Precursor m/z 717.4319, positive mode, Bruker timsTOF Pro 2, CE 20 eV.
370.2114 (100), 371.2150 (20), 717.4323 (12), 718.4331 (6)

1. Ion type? [2M+Na]+
2. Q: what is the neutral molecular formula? C19H29N3O3
3. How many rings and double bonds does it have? 7
